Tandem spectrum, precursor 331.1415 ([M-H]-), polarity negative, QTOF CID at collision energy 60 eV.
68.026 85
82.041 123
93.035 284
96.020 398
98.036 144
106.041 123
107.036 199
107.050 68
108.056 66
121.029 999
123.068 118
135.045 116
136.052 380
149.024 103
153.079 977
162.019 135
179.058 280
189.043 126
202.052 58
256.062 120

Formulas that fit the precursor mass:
C16H20N4O4 (+1.0 ppm), C12H24F3N2O3P (+3.3 ppm), C14H25N2O5P (-4.0 ppm), C11H26FN2O6P (-7.5 ppm); 50 CHNOPSFCl formulas within 10 ppm
MolecularFormula:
C16H20N4O4
Q: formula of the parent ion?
C16H19N4O4-
Interpreted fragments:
179.058 C7H7N4O2-; 153.079 C6H9N4O-; 136.052 C6H6N3O-; 107.036 C4H3N4-; 106.041 C5H4N3-; 98.036 C3H4N3O-; 96.020 C3H2N3O-; 82.041 C3H4N3-
In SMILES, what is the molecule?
COc1ccc(C(=O)NC2CCOC2c2ncn[nH]2)c(C)c1OC
